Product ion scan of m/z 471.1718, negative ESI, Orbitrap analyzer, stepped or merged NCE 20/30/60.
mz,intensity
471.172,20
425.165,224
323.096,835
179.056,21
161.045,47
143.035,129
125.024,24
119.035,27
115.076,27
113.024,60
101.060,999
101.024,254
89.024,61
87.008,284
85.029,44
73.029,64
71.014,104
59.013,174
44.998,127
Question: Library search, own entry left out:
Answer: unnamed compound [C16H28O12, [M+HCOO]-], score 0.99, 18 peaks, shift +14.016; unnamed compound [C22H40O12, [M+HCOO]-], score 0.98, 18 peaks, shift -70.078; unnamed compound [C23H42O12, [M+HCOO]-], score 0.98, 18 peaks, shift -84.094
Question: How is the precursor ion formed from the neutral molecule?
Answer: [M+HCOO]-
Question: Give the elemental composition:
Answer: C17H30O12
Question: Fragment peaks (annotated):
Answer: 323.096 C12H19O10-, 101.060 C5H9O2-, 87.008 C3H3O3-
